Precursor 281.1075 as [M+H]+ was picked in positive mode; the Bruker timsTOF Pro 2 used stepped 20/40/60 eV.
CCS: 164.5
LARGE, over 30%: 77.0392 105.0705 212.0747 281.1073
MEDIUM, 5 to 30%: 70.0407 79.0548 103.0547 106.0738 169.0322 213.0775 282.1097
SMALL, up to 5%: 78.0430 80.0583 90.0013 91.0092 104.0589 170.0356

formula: C12H16N4O2S
name: 2-ethyl-N-[2-(4H-1,2,4-triazol-4-yl)ethyl]benzene-1-sulfonamide
smiles: CCc1ccccc1S(=O)(=O)NCCn1cnnc1
